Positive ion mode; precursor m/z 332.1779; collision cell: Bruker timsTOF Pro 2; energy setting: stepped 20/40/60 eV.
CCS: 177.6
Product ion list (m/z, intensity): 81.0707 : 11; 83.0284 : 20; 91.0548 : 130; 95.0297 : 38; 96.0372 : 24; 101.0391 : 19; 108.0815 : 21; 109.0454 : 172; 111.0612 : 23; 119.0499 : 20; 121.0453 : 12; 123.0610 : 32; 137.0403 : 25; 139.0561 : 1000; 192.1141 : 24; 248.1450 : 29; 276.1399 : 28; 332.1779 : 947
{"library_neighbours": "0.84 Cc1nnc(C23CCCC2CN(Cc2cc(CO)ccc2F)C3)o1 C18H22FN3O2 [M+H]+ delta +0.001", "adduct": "[M+H]+", "formula": "C18H22FN3O2", "fragments": "139.0561 C8H8FO+; 109.0454 C7H6F+; 91.0548 C7H7+", "smiles": "Cc1noc(C23CCCC2CN(Cc2cc(CO)ccc2F)C3)n1"}
